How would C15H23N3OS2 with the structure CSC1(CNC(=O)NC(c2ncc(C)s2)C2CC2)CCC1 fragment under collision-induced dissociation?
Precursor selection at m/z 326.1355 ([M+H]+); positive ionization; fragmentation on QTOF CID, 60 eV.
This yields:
strong (>30%): 137.030 150.038 152.053
medium (5-30%): 73.011 112.022 113.029 118.066 119.073 136.022
weak (<5%): 85.011 104.050 149.030
CCS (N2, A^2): 180.7
